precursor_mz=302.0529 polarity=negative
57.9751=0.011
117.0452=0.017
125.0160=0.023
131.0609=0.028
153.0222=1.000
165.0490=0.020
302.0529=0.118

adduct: [M-H]-
neutral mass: 303.0597
candidate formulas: C8H14FNO10 (0.0 ppm), C12H17NO4S2 (+0.9 ppm), C15H14ClN3S (+1.6 ppm), C13H13N5S2 (-3.5 ppm), C13H10FN5OS (+3.9 ppm); 25 CHNOPSFCl formulas within 5 ppm
formula: C15H14ClN3S
fragments: 153.0222 C7H6ClN2-
groups: aniline nitrogen; benzene ring; aryl chloride
name: 2-chlorobenzaldehyde N-(4-methylphenyl)thiosemicarbazone
smiles: Cc1ccc(NC(=S)NN=Cc2ccccc2Cl)cc1
instrument: Orbitrap ID-X
collision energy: stepped or merged NCE 15/20/60
